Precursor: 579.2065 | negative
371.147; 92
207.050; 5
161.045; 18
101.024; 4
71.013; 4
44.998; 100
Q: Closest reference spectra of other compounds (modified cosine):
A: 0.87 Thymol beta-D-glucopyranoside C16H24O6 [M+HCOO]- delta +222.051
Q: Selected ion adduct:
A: [M+HCOO]-
Q: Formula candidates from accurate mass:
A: C22H35ClN4O9 (-1.8 ppm), C21H41ClFN2O6PS (-2.3 ppm), C18H37Cl2FN8O3S (+2.4 ppm), C27H34O11 (-3.4 ppm), C23H45Cl2O5PS (-3.6 ppm); 220 CHNOPSFCl formulas within 5 ppm
Q: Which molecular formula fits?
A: C27H34O11
Q: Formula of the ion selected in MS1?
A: C28H35O13-
Q: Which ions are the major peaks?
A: 371.147 C21H23O6-, 161.045 C6H9O5-, 101.024 C4H5O3-, 71.013 C3H3O2-, 44.998 CHO2-
Q: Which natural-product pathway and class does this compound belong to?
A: Shikimates and Phenylpropanoids / Lignans / Furofuranoid lignans
Q: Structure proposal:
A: COc1ccc(C2OCC3C(c4ccc(OC5OC(CO)C(O)C(O)C5O)c(OC)c4)OCC23)cc1OC
Q: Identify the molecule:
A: Phillyrin
Q: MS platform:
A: Orbitrap ID-X
Q: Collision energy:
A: NCE 20%
